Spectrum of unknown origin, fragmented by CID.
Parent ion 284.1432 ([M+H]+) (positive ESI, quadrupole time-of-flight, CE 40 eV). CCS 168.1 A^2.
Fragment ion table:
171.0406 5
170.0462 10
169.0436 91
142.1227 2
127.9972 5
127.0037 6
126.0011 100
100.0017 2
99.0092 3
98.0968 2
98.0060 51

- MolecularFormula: C13H21N3O2S
- Deduced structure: Cc1ncc(C(=O)NCCN2CC(C)OC(C)C2)s1
